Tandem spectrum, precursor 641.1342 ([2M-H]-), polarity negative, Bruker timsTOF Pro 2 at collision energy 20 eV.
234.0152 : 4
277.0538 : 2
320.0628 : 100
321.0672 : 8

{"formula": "C13H12FN5O2S", "rdbe": "10"}
